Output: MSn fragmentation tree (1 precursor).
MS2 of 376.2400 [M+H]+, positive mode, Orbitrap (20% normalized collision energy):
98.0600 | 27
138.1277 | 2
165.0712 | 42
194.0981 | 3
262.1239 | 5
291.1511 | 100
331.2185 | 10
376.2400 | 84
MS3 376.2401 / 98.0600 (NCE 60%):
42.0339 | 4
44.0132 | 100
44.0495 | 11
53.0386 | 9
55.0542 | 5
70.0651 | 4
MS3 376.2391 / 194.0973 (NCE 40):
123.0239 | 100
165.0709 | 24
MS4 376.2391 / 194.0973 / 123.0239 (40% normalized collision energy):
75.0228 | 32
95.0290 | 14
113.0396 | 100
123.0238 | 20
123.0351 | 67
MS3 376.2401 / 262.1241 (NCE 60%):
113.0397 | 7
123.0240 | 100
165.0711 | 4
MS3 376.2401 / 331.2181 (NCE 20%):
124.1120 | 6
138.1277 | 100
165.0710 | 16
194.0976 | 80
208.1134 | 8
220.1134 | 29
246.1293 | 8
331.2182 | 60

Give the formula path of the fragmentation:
C21H31FN3O2+, minus C16H23FN2O gives C5H8NO+
C21H31FN3O2+, minus C10H18N2O gives C11H13FNO+, minus C4H9N gives C7H4FO+
C21H31FN3O2+, minus C6H14N2 gives C15H17FNO2+
C21H31FN3O2+, minus CH3NO gives C20H28FN2O+
Question: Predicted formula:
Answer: C21H30FN3O2
Question: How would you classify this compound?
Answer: Organooxygen compounds / Carbonyl compounds
Question: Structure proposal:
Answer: NC(=O)C1(N2CCCCC2)CCN(CCCC(=O)c2ccc(F)cc2)CC1
Question: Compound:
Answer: Pipamperone
